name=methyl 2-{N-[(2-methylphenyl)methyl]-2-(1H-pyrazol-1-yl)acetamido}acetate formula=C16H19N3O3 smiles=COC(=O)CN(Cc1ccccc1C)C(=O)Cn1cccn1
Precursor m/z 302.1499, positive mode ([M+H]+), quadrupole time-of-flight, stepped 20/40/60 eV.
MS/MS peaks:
> 302.1512 : 0.032 (C16H20N3O3+)
> 105.0704 : 1.000 (C8H9+)
> 103.0547 : 0.073 (C8H7+)
> 79.0546 : 0.101 (C6H7+)
> 77.0389 : 0.116 (C6H5+)
